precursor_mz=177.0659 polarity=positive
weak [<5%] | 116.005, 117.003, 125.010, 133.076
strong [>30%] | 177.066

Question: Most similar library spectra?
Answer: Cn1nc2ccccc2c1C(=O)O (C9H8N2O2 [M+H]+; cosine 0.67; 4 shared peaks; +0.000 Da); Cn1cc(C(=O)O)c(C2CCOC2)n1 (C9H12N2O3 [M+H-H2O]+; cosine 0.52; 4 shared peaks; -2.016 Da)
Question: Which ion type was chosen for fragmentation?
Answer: [M+H]+
Question: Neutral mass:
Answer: 176.0586
Question: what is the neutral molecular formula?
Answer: C9H8N2O2
Question: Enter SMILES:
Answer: Cc1nc2ccc(C(=O)O)cc2[nH]1
Question: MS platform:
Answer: Orbitrap ID-X
Question: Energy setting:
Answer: NCE 20%
